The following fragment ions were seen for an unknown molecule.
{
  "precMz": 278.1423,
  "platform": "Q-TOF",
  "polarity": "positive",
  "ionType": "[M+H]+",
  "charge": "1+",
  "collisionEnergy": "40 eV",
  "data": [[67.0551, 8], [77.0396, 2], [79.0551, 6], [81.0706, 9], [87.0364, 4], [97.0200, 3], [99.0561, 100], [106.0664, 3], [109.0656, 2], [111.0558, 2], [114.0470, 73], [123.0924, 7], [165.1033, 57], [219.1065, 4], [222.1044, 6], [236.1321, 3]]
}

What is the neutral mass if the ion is [M+H]+? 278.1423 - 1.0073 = 277.1350 Da.
Neutral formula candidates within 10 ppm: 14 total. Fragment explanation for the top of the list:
C10H17F2N5O2 0.0 ppm, 100%
C13H16FN5O +4.1 ppm, 100%
C10H20FN5OS -8.1 ppm, 100%
Product-ion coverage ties C13H16FN5O with C10H17F2N5O2; formula assigned as C13H16FN5O (+4.1 ppm, RDBE 8).
Going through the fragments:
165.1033 C9H13N2O+, loss of C4H4FN3
114.0470 C4H5FN3+, loss of C9H12N2O
99.0561 C4H7N2O+, loss of C9H10FN3
81.0706 C6H9+, loss of C7H8FN5O
67.0551 C5H7+, loss of C8H10FN5O
Annotated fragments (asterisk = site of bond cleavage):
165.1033 *C1CCC(Cc2nnc(C)o2)C1
114.0470 *Nc1ncc(F)cn1
99.0561 *Cc1nnc(C)o1
81.0706 *CC1CCC(*)C1
Everything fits 5-fluoro-N-[(1S,3R)-3-[(5-methyl-1,3,4-oxadiazol-2-yl)methyl]cyclopentyl]pyrimidin-2-amine, C13H16FN5O, SMILES N(c1ncc(F)cn1)C1CCC(Cc2nnc(C)o2)C1.
